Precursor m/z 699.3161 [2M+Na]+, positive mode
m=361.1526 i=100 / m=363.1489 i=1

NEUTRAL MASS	338.1630
FORMULA	C20H22N2O3
PRECURSOR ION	C40H44N4NaO6+
INSTRUMENT	Bruker timsTOF Pro 2
COLLISION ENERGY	20/40/60 eV combined
CCS	255.7
